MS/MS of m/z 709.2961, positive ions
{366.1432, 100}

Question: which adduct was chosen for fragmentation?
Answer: [2M+Na]+
Question: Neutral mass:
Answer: 343.1532
Question: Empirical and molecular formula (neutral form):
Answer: C18H21N3O4
Question: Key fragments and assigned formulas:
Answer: 366.1432 C18H21N3NaO4+
Question: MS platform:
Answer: Bruker timsTOF Pro 2
Question: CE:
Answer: 20 eV
Question: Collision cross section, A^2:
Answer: 250.9
